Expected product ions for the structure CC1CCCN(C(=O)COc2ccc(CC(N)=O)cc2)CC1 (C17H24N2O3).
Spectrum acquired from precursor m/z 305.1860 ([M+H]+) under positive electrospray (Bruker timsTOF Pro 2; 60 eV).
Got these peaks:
+++ [> 30 %]:
91.0547	98.0972	112.1127
++ [5–30 %]:
70.0653	79.0545	81.0702	83.0856	84.0809	89.0392	119.0496	126.1284	140.1078
CCS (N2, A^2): 179.9
